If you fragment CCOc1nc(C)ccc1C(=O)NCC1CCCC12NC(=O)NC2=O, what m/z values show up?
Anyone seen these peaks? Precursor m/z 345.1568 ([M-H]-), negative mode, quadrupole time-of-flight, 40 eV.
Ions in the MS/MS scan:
151.051 100 C7H7N2O2-
246.125 98 C13H16N3O2-
165.066 62 C8H9N2O2-
108.045 43 C6H6NO-
182.093 42 C8H12N3O2-
317.127 42 C15H17N4O4-
345.157 25 C17H21N4O4-
210.124 20
133.040 18 C7H5N2O-
208.072 17 C9H10N3O3-
213.103 12 C13H13N2O-
231.113 10 C13H15N2O2-
274.119 9 C14H16N3O3-
272.103 9 C14H14N3O3-
274.157 8 C15H20N3O2-
179.082 6 C9H11N2O2-
Collision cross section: 184.0
